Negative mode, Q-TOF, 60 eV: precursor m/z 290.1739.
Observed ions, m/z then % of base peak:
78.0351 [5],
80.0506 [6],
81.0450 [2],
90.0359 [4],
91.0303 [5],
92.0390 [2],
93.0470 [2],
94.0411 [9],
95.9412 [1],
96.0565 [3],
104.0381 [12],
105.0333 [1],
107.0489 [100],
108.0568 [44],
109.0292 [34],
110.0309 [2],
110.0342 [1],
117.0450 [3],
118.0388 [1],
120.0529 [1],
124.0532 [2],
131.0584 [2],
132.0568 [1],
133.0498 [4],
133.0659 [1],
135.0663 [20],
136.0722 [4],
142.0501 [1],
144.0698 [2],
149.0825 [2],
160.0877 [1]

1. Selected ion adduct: [M-H]-
2. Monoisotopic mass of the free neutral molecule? 291.1808
3. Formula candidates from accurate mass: C13H21N7O (+1.4 ppm), C13H29N3S2 (+3.0 ppm), C15H27F2NS (-7.0 ppm); 12 CHNOPSFCl formulas within 10 ppm
4. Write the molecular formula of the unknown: C13H21N7O
5. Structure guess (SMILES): CCn1nnc(C)c1CN1CC(OC)C(c2c[nH]nn2)C1
